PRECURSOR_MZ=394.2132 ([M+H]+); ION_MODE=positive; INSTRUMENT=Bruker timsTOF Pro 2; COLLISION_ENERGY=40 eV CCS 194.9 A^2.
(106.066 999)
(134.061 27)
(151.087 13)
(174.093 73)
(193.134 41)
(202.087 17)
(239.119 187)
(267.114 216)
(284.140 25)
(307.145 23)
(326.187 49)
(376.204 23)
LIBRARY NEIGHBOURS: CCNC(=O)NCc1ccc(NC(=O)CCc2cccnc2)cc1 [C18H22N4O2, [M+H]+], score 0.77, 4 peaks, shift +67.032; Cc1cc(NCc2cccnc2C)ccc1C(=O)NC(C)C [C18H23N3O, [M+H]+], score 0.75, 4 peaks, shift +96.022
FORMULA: C23H27N3O3
SMILES: CC(C)NC(=O)Cc1ccc(NC(=O)Cc2ccc(NC(=O)C3CC3)cc2)cc1
